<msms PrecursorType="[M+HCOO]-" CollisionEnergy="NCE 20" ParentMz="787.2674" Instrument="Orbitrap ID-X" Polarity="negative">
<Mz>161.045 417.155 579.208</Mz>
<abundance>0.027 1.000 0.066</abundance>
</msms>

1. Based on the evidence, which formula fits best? C34H46O18
2. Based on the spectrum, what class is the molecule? Lignans, neolignans and related compounds / Lignan glycosides
3. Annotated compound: Liriodendrin
4. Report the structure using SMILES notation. COc1cc(C2OCC3C(c4cc(OC)c(OC5OC(CO)C(O)C(O)C5O)c(OC)c4)OCC23)cc(OC)c1OC1OC(CO)C(O)C(O)C1O
